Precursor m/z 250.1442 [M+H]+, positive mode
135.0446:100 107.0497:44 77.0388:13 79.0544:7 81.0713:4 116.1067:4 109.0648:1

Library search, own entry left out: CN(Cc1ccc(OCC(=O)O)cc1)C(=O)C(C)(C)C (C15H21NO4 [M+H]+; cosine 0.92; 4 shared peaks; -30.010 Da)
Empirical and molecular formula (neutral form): C14H19NO3
Annotated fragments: 135.0446 C8H7O2+; 116.1067 C6H14NO+; 107.0497 C7H7O+; 81.0713 C6H9+; 79.0544 C6H7+; 77.0388 C6H5+
Hallmark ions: 77.0388 = phenyl
Tentative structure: Cc1cc(O)ccc1C(=O)NC1CCCC1CO
Chemical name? 4-hydroxy-N-[2-(hydroxymethyl)cyclopentyl]-2-methylbenzamide
Which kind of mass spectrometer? Bruker timsTOF Pro 2
Which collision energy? 40 eV
Collision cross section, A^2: 158.3
